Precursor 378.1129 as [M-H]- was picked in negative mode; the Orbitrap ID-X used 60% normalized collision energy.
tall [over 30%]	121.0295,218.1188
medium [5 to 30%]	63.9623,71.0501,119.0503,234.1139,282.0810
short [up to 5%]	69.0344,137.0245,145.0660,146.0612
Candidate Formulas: C17H21N3O5S (0.0 ppm), C12H22ClN7O3S (+2.2 ppm), C17H24ClF2NO2S (+4.6 ppm); 63 CHNOPSFCl formulas within 5 ppm
Formula: C17H21N3O5S
Groups: amide, sulfonamide, benzene ring
Smiles: Cc1cc(NS(=O)(=O)c2cccc(C(=O)N3CCOCC(C)C3)c2)no1
